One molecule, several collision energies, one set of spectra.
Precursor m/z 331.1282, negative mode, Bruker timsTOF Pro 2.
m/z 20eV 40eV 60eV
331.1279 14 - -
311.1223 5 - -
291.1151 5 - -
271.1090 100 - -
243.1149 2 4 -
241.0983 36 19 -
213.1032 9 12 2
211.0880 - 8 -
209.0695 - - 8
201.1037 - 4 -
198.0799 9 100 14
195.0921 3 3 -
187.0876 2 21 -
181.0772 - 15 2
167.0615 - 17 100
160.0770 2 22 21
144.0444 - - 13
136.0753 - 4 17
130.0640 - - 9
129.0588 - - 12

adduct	[M-H]-
fragments	271.1090 C15H15N2O3-, 213.1032 C13H13N2O-, 198.0799 C12H10N2O-, 187.0876 C11H11N2O-, 160.0770 C10H10NO-, 144.0444 C9H6NO-, 136.0753 C8H10NO-, 129.0588 C9H7N-
formula	C15H19F3N2O3
smiles	COCc1cccc(NC(=O)C2COCCN2CC(F)(F)F)c1
name	N-[3-(methoxymethyl)phenyl]-4-(2,2,2-trifluoroethyl)morpholine-3-carboxamide
